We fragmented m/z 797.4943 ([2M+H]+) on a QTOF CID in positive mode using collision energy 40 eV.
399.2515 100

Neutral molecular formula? C21H30N6O2. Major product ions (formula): 399.2515 C21H31N6O2+.
